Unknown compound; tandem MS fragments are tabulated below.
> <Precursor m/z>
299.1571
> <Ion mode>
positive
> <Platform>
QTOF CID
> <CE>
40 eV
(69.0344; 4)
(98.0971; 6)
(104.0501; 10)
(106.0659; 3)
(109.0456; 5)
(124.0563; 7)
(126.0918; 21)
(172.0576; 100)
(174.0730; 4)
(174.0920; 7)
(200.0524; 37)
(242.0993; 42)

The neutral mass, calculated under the [M+H]+ assumption, is 299.1571 - 1.0073 = 298.1498 Da.
24 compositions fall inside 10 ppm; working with C15H20F2N2O2 (+1.8 ppm; RDBE 6).
Which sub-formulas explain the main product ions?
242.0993 C12H14F2NO2+, loss of C3H7N
200.0524 C9H8F2NO2+, loss of C6H13N
172.0576 C8H8F2NO+, loss of C7H13NO
126.0918 C7H12NO+, loss of C8H9F2NO
98.0971 C6H12N+, loss of C9H9F2NO2
Best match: N-[3-(difluoromethoxy)-4-methylphenyl]-2-ethylpyrrolidine-3-carboxamide (C15H20F2N2O2), SMILES CCC1NCCC1C(=O)Nc1ccc(C)c(OC(F)F)c1
